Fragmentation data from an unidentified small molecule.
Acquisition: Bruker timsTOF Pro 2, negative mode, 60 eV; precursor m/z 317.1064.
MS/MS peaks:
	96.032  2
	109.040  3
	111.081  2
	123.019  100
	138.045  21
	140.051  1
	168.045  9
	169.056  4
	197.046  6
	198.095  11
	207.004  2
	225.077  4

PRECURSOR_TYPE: [M-H]-
Anyone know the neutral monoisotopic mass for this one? 318.1135
Give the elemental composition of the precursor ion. C17H18ClN2O2-
Note: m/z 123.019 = C5H3N2O2-
Neutral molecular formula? C17H19ClN2O2
Which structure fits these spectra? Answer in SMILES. Cc1noc(C)c1NC(=O)C1(c2cccc(Cl)c2)CCCC1
